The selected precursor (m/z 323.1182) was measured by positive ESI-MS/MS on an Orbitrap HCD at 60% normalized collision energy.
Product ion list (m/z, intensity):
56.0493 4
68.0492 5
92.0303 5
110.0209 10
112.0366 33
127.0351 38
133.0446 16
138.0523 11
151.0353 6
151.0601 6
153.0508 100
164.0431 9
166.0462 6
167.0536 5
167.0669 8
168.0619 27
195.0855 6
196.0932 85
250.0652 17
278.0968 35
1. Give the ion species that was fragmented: [M+H]+
2. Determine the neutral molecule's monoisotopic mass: 322.1105
3. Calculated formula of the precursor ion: C14H16F5N2O+
4. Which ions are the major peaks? 196.0932 C11H12F2N+; 153.0508 C9H7F2+; 127.0351 C7H5F2+
5. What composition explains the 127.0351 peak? C7H5F2+
6. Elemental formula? C14H15F5N2O
7. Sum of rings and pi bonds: 6
8. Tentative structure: NC1CCC(c2cccc(F)c2F)CN(CC(F)(F)F)C1=O
